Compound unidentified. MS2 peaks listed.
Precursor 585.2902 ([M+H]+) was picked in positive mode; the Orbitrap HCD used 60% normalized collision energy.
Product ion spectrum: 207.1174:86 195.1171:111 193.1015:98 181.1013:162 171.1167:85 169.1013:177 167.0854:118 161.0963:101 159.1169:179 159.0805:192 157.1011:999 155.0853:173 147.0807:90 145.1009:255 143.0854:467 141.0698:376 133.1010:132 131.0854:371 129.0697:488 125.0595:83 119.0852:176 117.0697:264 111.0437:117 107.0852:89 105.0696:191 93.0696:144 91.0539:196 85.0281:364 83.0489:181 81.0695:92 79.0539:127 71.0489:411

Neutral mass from [M+H]+: 585.2902 - 1.0073 = 584.2829 Da.
Within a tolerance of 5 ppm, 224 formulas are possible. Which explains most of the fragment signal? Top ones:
C30H43ClF2N2O5 +0.1 ppm, 100%
C23H37FN10O7 -0.3 ppm, 100%
C29H44O12 -0.6 ppm, 97%
C35H46Cl2O3 +0.9 ppm, 100%
Fragment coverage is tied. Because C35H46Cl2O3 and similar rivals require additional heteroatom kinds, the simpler C29H44O12 is chosen (-0.6 ppm; RDBE 8).
Breaking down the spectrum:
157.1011 C12H13+, loss of C17H32O12
143.0854 C11H11+, loss of C18H34O12
141.0698 C11H9+, loss of C18H36O12
131.0854 C10H11+, loss of C19H34O12
129.0697 C10H9+, loss of C19H36O12
85.0281 C4H5O2+, loss of C25H40O10
71.0489 C4H7O+, loss of C25H38O11
Putative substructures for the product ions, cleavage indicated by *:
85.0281 *C1=CC(=O)OC1
Any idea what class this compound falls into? Steroid lactones
Source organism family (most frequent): Apocynaceae
The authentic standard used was ouabain, C29H44O12, SMILES CC1OC(OC2CC(O)C3(CO)C4C(O)CC5(C)C(C6=CC(=O)OC6)CCC5(O)C4CCC3(O)C2)C(O)C(O)C1O.
